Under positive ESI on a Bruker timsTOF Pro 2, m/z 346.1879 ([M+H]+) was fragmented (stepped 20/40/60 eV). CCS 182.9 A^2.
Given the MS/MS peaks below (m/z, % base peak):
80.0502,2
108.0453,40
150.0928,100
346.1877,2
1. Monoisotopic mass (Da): 345.1801
2. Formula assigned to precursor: C17H24N5O3+
3. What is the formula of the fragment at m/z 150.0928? C9H12NO+
4. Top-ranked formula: C17H23N5O3
5. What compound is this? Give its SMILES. Cc1c(C(=O)N2CC3COCC3(c3nnc(N)o3)C2)ccn1C(C)C
